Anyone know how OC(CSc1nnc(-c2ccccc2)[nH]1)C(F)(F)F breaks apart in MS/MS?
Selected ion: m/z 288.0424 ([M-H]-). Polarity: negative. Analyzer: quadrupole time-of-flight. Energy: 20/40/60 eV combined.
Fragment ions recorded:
peak_list <- data.frame(mz_array = c(144.0562, 147.0143, 160.0516, 175.0205, 176.0287, 190.0443, 218.0398, 270.0325, 288.0435),
  intensity_array = c(11, 4, 5, 7, 100, 3, 7, 52, 27))
